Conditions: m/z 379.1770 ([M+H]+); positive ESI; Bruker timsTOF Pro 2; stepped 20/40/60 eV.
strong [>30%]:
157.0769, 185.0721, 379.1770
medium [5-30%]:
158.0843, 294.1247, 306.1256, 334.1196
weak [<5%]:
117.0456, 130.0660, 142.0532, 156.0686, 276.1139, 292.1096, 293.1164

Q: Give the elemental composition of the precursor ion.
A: C21H23N4O3+
Q: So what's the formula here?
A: C21H22N4O3
Q: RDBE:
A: 13
Q: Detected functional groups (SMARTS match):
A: amide; benzene ring
Q: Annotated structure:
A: Cc1nc2ccc(C(=O)Nc3ccc(OCC(=O)NCC)cc3)cc2nc1C
